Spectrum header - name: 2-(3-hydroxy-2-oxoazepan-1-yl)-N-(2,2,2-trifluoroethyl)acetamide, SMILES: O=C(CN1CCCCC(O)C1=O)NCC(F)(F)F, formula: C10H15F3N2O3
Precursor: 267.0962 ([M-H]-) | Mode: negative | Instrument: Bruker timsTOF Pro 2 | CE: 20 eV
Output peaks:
[155.0438,11] = C4H6F3N2O-;[179.0822,4] = C9H11N2O2-;[219.0946,20] = C9H13F2N2O2-;[221.0911,14] = C9H12F3N2O-;[237.0843,6] = C9H12F3N2O2-;[239.1018,57] = C9H14F3N2O2-
[247.0900,25] = C10H13F2N2O3-;[249.0850,3] = C10H12F3N2O2-;[267.0964,100] = C10H14F3N2O3-
